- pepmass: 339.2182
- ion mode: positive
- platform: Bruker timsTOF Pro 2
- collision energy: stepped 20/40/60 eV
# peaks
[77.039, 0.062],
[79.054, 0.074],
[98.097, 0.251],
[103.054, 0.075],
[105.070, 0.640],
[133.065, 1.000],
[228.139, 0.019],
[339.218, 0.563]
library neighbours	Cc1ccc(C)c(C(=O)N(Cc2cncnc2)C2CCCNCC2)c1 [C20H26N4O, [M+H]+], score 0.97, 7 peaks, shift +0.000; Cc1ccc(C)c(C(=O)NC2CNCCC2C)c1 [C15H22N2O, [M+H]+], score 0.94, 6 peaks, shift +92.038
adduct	[M+H]+
neutral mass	338.2107
candidate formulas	C20H26N4O (+0.8 ppm), C10H24F2N10O (+2.0 ppm), C16H32ClFN2O2 (-8.0 ppm); 25 CHNOPSFCl formulas within 10 ppm
formula	C20H26N4O
fragments	133.065 C9H9O+, 105.070 C8H9+, 103.054 C8H7+, 98.097 C6H12N+, 79.054 C6H7+, 77.039 C6H5+
diagnostic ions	77.039 = phenyl
smiles	Cc1cccc(C(=O)N(Cc2cncnc2)C2CCCNCC2)c1C
